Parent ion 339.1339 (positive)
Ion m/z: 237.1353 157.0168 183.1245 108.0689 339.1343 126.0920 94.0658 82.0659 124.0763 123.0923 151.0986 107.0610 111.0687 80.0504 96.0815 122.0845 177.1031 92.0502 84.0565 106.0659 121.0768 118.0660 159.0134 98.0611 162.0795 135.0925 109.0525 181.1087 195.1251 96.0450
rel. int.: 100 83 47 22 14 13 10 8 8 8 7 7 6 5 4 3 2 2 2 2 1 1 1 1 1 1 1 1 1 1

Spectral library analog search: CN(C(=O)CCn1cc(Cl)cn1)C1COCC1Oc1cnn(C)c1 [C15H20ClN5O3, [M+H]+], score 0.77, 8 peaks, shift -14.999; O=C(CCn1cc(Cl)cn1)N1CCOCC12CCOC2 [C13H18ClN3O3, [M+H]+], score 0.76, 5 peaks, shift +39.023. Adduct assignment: [M+H]+. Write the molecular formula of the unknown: C14H19ClN6O2. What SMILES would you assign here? COC1CN(C(=O)CCn2cc(Cl)cn2)CC1c1cn(C)nn1. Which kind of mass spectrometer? Bruker timsTOF Pro 2. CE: stepped 20/40/60 eV. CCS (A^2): 179.3.
